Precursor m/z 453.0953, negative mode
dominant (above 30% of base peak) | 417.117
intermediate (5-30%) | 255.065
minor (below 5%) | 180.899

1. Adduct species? [M+Cl]-
2. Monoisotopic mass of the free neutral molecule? 418.1264
3. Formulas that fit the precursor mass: C15H29ClFN2O4PS (+0.2 ppm), C21H21F2N2O3P (+0.3 ppm), C21H22O9 (-1.2 ppm), C15H28Cl2N2O7 (-3.5 ppm), C11H22F3N8O2PS (-4.1 ppm); 107 CHNOPSFCl formulas within 5 ppm
4. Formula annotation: C21H22O9
5. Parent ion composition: C21H22ClO9-
6. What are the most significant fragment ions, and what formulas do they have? 417.117 C21H21O9-
7. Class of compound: Flavonoids / Flavonoid glycosides
8. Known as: Liquiritin
9. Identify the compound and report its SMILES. O=C1CC(c2ccc(OC3OC(CO)C(O)C(O)C3O)cc2)Oc2cc(O)ccc21
10. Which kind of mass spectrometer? Orbitrap ID-X
11. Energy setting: NCE 15
